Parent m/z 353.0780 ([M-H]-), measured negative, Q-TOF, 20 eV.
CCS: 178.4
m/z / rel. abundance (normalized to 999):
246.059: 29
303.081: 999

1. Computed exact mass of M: 354.0850
2. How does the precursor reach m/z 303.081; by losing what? CF2
3. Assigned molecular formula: C16H16F2N2O3S
4. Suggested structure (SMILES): O=C(CNC(=O)c1ccccc1OC(F)F)NCCc1cccs1
